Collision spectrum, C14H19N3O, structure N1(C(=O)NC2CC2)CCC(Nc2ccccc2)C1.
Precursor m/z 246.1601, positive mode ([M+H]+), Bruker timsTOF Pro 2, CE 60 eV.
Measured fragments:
91.056|100.0
130.066|84.2
77.040|67.7
117.058|51.6
118.065|45.1
106.066|14.9
104.050|8.7
144.081|6.8
90.047|5.5
128.062|5.4
93.058|5.3
89.039|4.4
103.055|4.1
